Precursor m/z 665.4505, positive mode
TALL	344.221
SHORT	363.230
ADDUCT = [2M+Na]+
FORMULA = C19H31NO3
FRAGMENTS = 344.221 C19H31NNaO3+
INSTRUMENT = Bruker timsTOF Pro 2
COLLISION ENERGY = 40 eV
CCS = 265.1
